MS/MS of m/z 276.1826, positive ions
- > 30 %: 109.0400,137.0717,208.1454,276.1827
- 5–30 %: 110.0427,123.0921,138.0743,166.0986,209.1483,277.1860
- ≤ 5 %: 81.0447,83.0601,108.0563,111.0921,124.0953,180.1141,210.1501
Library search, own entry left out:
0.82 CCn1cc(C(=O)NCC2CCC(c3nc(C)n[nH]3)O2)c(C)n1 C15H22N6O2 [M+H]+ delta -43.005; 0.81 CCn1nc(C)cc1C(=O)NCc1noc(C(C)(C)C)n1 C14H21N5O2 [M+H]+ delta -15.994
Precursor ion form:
[M+H]+
Monoisotopic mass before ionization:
275.1746
So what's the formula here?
C14H21N5O
Fragment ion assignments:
208.1454 C11H18N3O+, 166.0986 C8H12N3O+, 137.0717 C7H9N2O+, 123.0921 C7H11N2+, 111.0921 C6H11N2+, 109.0400 C5H5N2O+, 81.0447 C4H5N2+
2D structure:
CCn1nc(C)cc1C(=O)NCC(C)Cn1cccn1
Instrument:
Bruker timsTOF Pro 2
Energy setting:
stepped 20/40/60 eV
CCS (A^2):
166.7
